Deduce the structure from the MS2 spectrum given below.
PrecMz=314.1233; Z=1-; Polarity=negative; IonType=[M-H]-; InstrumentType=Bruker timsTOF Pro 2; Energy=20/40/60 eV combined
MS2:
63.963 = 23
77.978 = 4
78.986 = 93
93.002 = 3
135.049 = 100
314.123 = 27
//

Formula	C15H22FNO3S
Smiles	CC(C)CS(=O)(=O)CC(=O)NC(C)(C)c1cccc(F)c1
